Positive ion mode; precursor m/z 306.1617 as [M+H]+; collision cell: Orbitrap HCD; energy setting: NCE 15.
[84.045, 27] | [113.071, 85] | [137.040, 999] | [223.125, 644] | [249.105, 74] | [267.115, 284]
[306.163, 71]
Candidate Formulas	C8H22ClF2N7O (+0.6 ppm), C7H22F2N7O2P (+1.2 ppm), C16H20FN3O2 (+1.5 ppm), C14H25FNO3P (-3.9 ppm); 12 CHNOPSFCl formulas within 5 ppm
Formula	C16H20FN3O2
Smiles	Cc1ccc(C(=O)N2CCN(C(=O)NC3CC3)CC2)cc1F
